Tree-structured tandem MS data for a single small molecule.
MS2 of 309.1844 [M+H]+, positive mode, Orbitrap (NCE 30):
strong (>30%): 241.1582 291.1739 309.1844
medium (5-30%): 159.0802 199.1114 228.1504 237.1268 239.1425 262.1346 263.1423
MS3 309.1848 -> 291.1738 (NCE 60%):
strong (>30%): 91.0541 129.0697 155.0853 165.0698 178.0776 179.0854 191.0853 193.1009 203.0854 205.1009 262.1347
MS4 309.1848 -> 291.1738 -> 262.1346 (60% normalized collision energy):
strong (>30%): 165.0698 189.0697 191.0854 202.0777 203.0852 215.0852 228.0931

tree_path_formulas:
C21H25O2+ -(H2O)-> C21H23O+ -(C2H5)-> C19H18O+
1. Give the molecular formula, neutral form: C21H24O2
2. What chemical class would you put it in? Lipids and lipid-like molecules > Steroids and steroid derivatives > Estrane steroids
3. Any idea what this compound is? Gestrinone
4. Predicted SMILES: C12(CC)C=CC3=C4CCC(=O)C=C4CCC3C1CCC2(O)C#C
